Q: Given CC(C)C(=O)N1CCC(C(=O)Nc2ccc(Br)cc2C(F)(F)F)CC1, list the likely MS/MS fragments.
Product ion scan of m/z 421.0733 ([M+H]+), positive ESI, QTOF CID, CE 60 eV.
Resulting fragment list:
MZ;Int.;ion
112.076;100.0;C6H10NO+
84.081;77.0;C5H10N+
94.065;45.8;C6H8N+
82.066;6.7;C5H8N+
93.058;6.6;C6H7N+
77.039;5.0;C6H5+
84.045;3.3;C4H6NO+
289.980;3.2;C11H8BrF3N+
